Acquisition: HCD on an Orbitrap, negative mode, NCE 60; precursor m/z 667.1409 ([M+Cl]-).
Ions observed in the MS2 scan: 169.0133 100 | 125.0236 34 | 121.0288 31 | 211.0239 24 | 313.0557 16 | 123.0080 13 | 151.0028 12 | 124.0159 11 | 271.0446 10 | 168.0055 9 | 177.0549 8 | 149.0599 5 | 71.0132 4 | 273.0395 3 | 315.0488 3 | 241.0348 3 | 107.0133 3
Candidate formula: C30H32O15. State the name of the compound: galloylpaeoniflorin. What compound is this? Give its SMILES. O1C(COC(=O)c2cc(O)c(O)c(O)c2)C(O)C(O)C(O)C1OC12CC3C4(O)CC1(C)OC(O4)C32COC(=O)c1ccccc1. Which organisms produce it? Paeonia lactiflora, Paeonia suffruticosa, Paeonia veitchii, among others.
